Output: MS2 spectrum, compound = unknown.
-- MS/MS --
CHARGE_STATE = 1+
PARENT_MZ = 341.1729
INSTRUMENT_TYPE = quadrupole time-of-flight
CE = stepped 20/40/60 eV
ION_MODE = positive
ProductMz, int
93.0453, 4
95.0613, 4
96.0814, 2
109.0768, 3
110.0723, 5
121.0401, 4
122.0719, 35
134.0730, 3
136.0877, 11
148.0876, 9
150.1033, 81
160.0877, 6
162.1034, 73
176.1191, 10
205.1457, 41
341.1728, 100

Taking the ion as [M+H]+, the neutral mass is 341.1729 - 1.0073 = 340.1656 Da.
A 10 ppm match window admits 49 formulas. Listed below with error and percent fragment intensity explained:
C14H21FN6O3 -0.9 ppm, 100%
C17H20N6O2 +2.5 ppm, 100%
C12H21ClN10 +5.0 ppm, 100%
C16H24N2O6 +6.4 ppm, 100%
C12H18F2N10 -8.2 ppm, 100%
C17H20N6O2 or C12H21ClN10? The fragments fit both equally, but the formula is C17H20N6O2 (+2.5 ppm, RDBE 11).
Proposed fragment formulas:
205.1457 C11H17N4+, loss of C6H4N2O2
176.1191 C10H14N3+, loss of C7H7N3O2
162.1034 C9H12N3+, loss of C8H9N3O2
160.0877 C9H10N3+, loss of C8H11N3O2
150.1033 C8H12N3+, loss of C9H9N3O2
148.0876 C8H10N3+, loss of C9H11N3O2
136.0877 C7H10N3+, loss of C10H11N3O2
122.0719 C6H8N3+, loss of C11H13N3O2
110.0723 C5H8N3+, loss of C12H13N3O2
Assign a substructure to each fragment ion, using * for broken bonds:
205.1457 *CN1CCCN(c2ccc(C)nn2)CC1
176.1191 *CCCN(CC*)c1ccc(C)nn1
110.0723 *N(*)c1ccc(C)nn1
The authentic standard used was 1-{[3-(furan-3-yl)-1,2,4-oxadiazol-5-yl]methyl}-4-(6-methylpyridazin-3-yl)-1,4-diazepane, C17H20N6O2, SMILES Cc1ccc(N2CCCN(Cc3nc(-c4ccoc4)no3)CC2)nn1.
